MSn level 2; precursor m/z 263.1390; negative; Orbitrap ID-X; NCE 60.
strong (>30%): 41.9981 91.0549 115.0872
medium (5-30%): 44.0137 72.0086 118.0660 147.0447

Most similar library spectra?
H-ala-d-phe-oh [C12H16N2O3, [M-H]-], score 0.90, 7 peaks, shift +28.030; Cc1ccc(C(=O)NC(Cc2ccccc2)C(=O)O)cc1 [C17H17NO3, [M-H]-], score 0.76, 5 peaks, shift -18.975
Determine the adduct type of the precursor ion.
[M-H]-
Candidate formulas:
C9H21ClN6O (-1.0 ppm), C14H23ClF2 (+2.4 ppm), C14H20N2O3 (-4.2 ppm); 6 CHNOPSFCl formulas within 5 ppm
Chemical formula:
C14H20N2O3
What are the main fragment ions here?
147.0447 C9H7O2-; 115.0872 C5H11N2O-; 91.0549 C7H7-; 72.0086 C2H2NO2-; 41.9981 CNO-
Class-specific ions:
41.9981 = cyanate
Degree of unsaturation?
6
Class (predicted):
Carboxylic acids and derivatives / Amino acids, peptides, and analogues
Compound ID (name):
H-val-phe-oh
Structure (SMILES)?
CC(C)C(N)C(=O)NC(Cc1ccccc1)C(=O)O
